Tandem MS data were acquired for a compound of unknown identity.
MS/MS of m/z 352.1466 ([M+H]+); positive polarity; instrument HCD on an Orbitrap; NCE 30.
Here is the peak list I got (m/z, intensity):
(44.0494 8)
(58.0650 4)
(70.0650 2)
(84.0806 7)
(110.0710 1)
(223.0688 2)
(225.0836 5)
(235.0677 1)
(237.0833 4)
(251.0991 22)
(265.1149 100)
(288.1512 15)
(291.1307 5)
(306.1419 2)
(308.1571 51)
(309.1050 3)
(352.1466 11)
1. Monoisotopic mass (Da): 351.1394
2. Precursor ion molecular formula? C17H20F2N3O3+
3. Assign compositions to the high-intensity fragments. 308.1571 C16H20F2N3O+, 291.1307 C16H17F2N2O+, 288.1512 C16H19FN3O+, 265.1149 C14H15F2N2O+, 251.0991 C13H13F2N2O+, 225.0836 C11H11F2N2O+, 84.0806 C5H10N+, 44.0494 C2H6N+
4. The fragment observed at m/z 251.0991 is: C13H13F2N2O+
5. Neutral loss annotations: CO2 (carbon dioxide) to 308.1571
6. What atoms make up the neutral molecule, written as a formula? C17H19F2N3O3
7. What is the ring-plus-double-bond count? 9
8. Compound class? Quinolines and derivatives / Quinoline carboxylic acids
9. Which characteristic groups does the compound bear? carboxylic acid; secondary amine; aniline nitrogen; benzene ring; pyridine; piperazine; aryl fluoride
10. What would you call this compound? lomefloxacin
11. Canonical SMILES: CCn1cc(C(=O)O)c(=O)c2cc(F)c(N3CCNC(C)C3)c(F)c21
